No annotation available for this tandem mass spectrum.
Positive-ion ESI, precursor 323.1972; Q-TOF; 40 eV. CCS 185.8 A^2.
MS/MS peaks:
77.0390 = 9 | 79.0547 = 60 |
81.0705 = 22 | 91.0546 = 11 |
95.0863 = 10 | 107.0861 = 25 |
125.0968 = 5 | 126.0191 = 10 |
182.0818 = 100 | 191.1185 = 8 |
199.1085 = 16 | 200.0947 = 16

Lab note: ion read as [M+H]+, so M = 323.1972 - 1.0073 = 322.1899 Da.
At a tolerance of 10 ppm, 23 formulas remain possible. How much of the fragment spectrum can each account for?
C10H26N8O2S -0.1 ppm, 81%
C17H26N2O4 +2.1 ppm, 100%
C18H22N6 -2.1 ppm, 57%
C15H28F2N2OS +2.7 ppm, 90%
C15H25F3N2O2 +9.7 ppm, 81%
Fragment-based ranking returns C17H26N2O4; error = +2.1 ppm, RDBE = 6.
Formulas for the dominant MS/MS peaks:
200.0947 C12H12N2O+, loss of C5H15O3
199.1085 C9H15N2O3+, loss of C8H12O
182.0818 C9H12NO3+, loss of C8H15NO
126.0191 C5H4NO3+, loss of C12H23NO
107.0861 C8H11+, loss of C9H16N2O4
95.0863 C7H11+, loss of C10H16N2O4
91.0546 C7H7+, loss of C10H20N2O4
81.0705 C6H9+, loss of C11H18N2O4
79.0547 C6H7+, loss of C11H20N2O4
Bond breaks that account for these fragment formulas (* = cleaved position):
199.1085 *NC(=O)c1cc(COC(C)(C)C)on1
182.0818 *C(=O)c1cc(COC(C)(C)C)on1
126.0191 *OCc1cc(C(*)=O)no1
Hit: 5-[(tert-butoxy)methyl]-N-{1-oxaspiro[4.4]nonan-4-yl}-1,2-oxazole-3-carboxamide, C17H26N2O4, CC(C)(C)OCc1cc(C(=O)NC2CCOC23CCCC3)no1
